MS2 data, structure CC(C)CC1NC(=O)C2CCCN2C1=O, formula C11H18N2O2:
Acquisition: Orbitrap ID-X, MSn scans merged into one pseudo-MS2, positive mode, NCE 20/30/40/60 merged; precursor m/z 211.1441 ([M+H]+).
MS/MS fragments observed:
• 43.054 | 0.02 <C3H7+>
• 44.049 | 0.08 <C2H6N+>
• 70.065 | 0.69 <C4H8N+>
• 72.044 | 0.12 <C3H6NO+>
• 86.096 | 0.02 <C5H12N+>
• 94.065 | 0.03 <C6H8N+>
• 95.073 | 0.02 <C6H9N+>
• 108.081 | 0.03 <C7H10N+>
• 114.091 | 0.11 <C6H12NO+>
• 138.128 | 0.19 <C9H16N+>
• 155.154 | 0.03 <C9H19N2+>
• 166.122 | 0.02
• 183.149 | 0.09 <C10H19N2O+>
• 211.145 | 1.00 <C11H19N2O2+>
